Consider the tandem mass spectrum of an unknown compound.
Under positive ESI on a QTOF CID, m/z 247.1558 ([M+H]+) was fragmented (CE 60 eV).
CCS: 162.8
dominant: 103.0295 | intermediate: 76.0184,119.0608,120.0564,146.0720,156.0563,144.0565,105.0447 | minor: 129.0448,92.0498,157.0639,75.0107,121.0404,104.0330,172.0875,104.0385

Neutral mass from [M+H]+: 247.1558 - 1.0073 = 246.1485 Da.
A 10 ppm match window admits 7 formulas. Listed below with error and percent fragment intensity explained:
C13H18N4O +1.9 ppm, 94%
C11H23N2O2P -4.8 ppm, 22%
C12H23ClN2O -5.6 ppm, 11%
Consensus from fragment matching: C13H18N4O (+1.9 ppm error, RDBE 7).
Taking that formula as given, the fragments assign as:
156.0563 C9H6N3+, loss of C4H13NO
146.0720 C8H8N3+, loss of C5H11NO
144.0565 C8H6N3+, loss of C5H13NO
129.0448 C8H5N2+, loss of C5H14N2O
120.0564 C6H6N3+, loss of C7H13NO
119.0608 C7H7N2+, loss of C6H12N2O
105.0447 C6H5N2+, loss of C7H14N2O
103.0295 C6H3N2+, loss of C7H16N2O
76.0184 C5H2N+, loss of C8H17N3O
The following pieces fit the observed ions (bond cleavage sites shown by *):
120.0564 *N(*)c1ccc(C#N)cn1
105.0447 *c1ccc(C#N)cn1
103.0295 *c1ccc(C#N)cn1
76.0184 *c1ccc(*)nc1
Conclusion: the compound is COCCN1CCN(c2ccc(C#N)cn2)CC1, formula C13H18N4O.
